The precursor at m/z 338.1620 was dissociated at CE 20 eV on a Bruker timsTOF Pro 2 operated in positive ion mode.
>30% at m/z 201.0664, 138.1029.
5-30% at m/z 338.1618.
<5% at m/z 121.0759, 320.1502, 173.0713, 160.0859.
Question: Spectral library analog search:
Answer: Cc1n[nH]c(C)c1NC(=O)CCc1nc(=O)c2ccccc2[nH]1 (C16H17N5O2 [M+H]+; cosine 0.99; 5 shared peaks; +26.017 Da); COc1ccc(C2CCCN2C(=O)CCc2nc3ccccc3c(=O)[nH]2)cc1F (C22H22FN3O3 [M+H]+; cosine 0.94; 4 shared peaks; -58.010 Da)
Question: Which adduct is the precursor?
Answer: [M+H]+
Question: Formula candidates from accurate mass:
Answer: C18H19N5O2 (+2.5 ppm), C13H19F4N5O (+6.4 ppm), C9H22F3N5O5 (-7.7 ppm); 37 CHNOPSFCl formulas within 10 ppm
Question: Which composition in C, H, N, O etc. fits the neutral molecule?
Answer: C18H19N5O2
Question: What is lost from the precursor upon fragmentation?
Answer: H2O (water) to 320.1502
Question: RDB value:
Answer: 12
Question: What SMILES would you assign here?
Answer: Cc1nccc(C(C)NC(=O)CCc2nc3ccccc3c(=O)[nH]2)n1
